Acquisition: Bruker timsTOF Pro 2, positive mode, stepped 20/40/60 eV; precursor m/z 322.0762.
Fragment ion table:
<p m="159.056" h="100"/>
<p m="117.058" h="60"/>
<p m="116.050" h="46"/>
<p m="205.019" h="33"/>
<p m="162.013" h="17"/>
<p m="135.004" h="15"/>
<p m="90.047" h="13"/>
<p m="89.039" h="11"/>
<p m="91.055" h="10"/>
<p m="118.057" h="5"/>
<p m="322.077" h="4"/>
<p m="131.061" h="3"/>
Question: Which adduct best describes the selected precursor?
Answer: [M+H]+
Question: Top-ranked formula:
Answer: C16H11N5OS
Question: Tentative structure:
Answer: Cc1ccccc1-c1nnc(Sc2ccc3nccnc3n2)o1
Question: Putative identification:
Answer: 2-(2-methylphenyl)-5-{pyrido[2,3-b]pyrazin-6-ylsulfanyl}-1,3,4-oxadiazole
